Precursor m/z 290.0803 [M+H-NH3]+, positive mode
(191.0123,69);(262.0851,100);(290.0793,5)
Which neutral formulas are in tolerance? C9H20ClFN2O6 (+0.6 ppm), C13H14F4N2O2 (+1.4 ppm), C16H13F3N2O (+5.1 ppm), C15H24Cl2S (+6.5 ppm), C7H17ClF2N6O3 (-7.5 ppm); 50 CHNOPSFCl formulas within 10 ppm
Empirical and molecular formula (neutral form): C13H14F4N2O2
Precursor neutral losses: CO (carbon monoxide) to 262.0851
Index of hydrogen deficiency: 6
SMILES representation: CC(C)(CNC(=O)c1cc(C(F)(F)F)ccc1F)C(N)=O
Which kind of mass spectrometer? Bruker timsTOF Pro 2
Energy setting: 20 eV
Collision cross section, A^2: 165.9
